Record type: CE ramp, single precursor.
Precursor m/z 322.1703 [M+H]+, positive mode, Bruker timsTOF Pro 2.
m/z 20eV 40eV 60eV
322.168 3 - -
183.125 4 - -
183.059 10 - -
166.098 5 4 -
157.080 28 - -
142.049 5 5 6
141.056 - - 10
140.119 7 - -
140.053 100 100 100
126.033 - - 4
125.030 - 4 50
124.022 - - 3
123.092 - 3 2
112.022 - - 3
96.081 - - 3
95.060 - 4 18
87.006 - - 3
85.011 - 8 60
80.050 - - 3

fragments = 157.080 C7H13N2S+, 140.053 C7H10NS+, 125.030 C6H7NS+, 95.060 C5H7N2+
formula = C15H23N5OS
smiles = CCc1nc(C(C)NC(=O)NCCCc2cnn(C)c2)cs1
name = 3-[1-(2-ethyl-1,3-thiazol-4-yl)ethyl]-1-[3-(1-methyl-1H-pyrazol-4-yl)propyl]urea
